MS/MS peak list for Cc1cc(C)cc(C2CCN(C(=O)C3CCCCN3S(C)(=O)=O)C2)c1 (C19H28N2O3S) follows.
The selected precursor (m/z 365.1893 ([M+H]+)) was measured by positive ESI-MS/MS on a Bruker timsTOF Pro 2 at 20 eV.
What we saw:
30-100% | 162.0591 / 365.1900
5-30% | 176.1443 / 282.1163
0-5% | 84.0807 / 164.0547 / 204.1390 / 284.1150 / 287.2127
Ion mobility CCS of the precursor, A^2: 190.4
